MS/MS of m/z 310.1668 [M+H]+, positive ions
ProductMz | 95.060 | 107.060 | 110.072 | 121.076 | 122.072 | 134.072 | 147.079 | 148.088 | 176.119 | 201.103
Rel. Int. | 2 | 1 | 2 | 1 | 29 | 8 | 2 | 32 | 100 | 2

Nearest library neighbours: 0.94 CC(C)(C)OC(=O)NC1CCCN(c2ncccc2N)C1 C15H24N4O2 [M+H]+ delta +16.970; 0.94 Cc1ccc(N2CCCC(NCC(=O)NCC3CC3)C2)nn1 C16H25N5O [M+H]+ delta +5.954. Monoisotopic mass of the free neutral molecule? 309.1590. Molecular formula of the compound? C17H19N5O. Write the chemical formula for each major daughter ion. 176.119 C10H14N3+, 148.088 C8H10N3+, 122.072 C6H8N3+. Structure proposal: Cc1ccc(N2CCCC(Nc3nc4ccccc4o3)C2)nn1. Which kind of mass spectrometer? Bruker timsTOF Pro 2. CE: 40 eV. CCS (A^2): 169.7.
